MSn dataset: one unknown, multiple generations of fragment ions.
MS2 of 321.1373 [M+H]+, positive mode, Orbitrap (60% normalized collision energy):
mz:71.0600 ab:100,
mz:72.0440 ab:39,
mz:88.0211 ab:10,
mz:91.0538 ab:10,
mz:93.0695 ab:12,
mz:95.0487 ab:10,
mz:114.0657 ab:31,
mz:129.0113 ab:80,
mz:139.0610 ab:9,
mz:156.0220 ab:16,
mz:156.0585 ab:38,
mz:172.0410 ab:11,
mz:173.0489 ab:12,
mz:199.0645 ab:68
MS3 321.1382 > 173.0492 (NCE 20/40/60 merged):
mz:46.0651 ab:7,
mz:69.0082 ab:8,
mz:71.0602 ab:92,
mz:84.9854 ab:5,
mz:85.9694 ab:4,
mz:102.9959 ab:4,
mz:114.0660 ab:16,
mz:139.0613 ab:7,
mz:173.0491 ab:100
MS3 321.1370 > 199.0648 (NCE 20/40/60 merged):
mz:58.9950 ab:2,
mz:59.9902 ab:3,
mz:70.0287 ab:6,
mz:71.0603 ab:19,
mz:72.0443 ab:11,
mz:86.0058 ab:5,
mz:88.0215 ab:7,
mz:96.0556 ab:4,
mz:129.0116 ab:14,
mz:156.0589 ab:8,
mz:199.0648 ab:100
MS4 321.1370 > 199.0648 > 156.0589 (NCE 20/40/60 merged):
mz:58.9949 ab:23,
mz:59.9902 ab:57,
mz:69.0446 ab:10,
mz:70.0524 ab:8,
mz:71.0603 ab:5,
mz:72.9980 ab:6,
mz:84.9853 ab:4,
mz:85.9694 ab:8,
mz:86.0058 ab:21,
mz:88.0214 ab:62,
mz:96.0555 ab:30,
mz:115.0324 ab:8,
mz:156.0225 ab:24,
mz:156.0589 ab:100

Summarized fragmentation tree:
C15H21N4O2S+ -(C10H12O)-> C5H9N4OS+
C15H21N4O2S+ -(C8H10O)-> C7H11N4OS+ -(CHNO)-> C6H10N3S+
FORMULA	C15H20N4O2S
SMILES	CCOc1nc(SCCOc2ccccc2)nc(N(C)C)n1
